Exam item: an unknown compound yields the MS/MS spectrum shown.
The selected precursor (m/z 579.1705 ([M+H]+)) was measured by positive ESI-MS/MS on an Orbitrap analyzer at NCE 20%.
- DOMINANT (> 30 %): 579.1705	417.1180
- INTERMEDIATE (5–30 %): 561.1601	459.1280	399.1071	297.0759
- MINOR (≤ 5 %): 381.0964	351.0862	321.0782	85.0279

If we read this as [M+H]+, the neutral should be 579.1705 - 1.0073 = 578.1632 Da.
Candidate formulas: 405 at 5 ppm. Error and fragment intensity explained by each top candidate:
C28H29ClF2N2O7 +0.2 ppm, 99%
C21H23FN10O9 -0.2 ppm, 99%
C27H30O14 -0.6 ppm, 97%
Tied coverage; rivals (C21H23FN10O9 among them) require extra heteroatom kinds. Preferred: C27H30O14, -0.6 ppm, RDBE 13.
The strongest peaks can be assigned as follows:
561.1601 C27H29O13+, loss of water (H2O)
459.1280 C23H23O10+, loss of C4H8O4
417.1180 C21H21O9+, loss of an anhydrohexose (C6H10O5)
399.1071 C21H19O8+, loss of a hexose (C6H12O6)
297.0759 C17H13O5+, loss of C10H18O9
Which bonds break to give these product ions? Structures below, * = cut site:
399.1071 *c1ccc(-c2coc3c(C4OC(CO)C(O)C(O)C4O)c(O)ccc3c2=O)cc1
Formula C27H30O14 - structure O=c1c(-c2ccc(OC3OC(CO)C(O)C(O)C3O)cc2)coc2c(C3OC(CO)C(O)C(O)C3O)c(O)ccc12.
Assign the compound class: Isoflavonoids
